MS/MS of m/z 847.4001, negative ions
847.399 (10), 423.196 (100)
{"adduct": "[2M-H]-", "neutral_mass": "424.2032", "formula": "C21H32N2O5S", "precursor_ion": "C42H63N4O10S2-", "instrument": "Bruker timsTOF Pro 2", "collision_energy": "20 eV", "ccs": "279.7"}
